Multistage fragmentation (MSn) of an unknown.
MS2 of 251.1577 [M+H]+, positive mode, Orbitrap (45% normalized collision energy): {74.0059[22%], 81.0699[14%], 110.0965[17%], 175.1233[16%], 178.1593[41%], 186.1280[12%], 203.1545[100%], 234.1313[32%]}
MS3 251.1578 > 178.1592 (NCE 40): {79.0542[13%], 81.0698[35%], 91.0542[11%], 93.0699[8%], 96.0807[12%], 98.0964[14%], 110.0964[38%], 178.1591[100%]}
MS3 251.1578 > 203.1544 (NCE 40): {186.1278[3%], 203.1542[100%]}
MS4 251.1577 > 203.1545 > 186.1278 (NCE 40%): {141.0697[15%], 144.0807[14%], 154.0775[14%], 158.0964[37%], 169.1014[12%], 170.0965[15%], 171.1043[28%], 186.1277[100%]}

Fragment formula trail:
C14H23N2S+ -(C2H3NS)-> C12H20N+
C14H23N2S+ -(CH4S)-> C13H19N2+ -(H3N)-> C13H16N+
{"formula": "C14H22N2S", "smiles": "C1CCC2=C(C1)C1(CCCCC1)N=C(SC)N2"}
